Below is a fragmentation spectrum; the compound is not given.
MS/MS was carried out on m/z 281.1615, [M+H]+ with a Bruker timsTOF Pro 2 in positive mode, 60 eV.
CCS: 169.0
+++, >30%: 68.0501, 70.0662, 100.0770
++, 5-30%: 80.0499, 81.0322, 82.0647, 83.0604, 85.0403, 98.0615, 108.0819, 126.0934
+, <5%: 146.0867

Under [M+H]+, neutral M equals 281.1615 - 1.0073 = 280.1542 Da.
12 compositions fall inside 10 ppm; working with C13H20N4O3 (+2.4 ppm; RDBE 6).
Fragment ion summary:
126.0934 C7H12NO+, loss of C6H9N3O2
100.0770 C5H10NO+, loss of C8H11N3O2
82.0647 C5H8N+, loss of C8H13N3O3
70.0662 C4H8N+, loss of C9H13N3O3; pyrrolinium (proline/pyrrolidine immonium)
68.0501 C4H6N+, loss of C9H15N3O3
Likely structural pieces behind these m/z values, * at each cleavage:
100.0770 *C(=O)CNC1CC1
70.0662 *CNC1CC1
68.0501 *CNC1CC1
What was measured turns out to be COC1CC(c2nc(C)no2)N(C(=O)CNC2CC2)C1, i.e. C13H20N4O3.
